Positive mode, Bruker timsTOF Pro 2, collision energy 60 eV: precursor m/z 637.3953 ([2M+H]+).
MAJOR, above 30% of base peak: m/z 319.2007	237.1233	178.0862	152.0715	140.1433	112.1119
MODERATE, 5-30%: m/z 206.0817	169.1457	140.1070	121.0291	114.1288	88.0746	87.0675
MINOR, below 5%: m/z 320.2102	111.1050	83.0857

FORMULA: C18H26N2O3
FRAGMENTS: 237.1233 C12H17N2O3+, 178.0862 C10H12NO2+, 152.0715 C8H10NO2+
SMILES: CNC(=O)c1ccc(OC(C)C(=O)N(C)C2CCCCC2)cc1
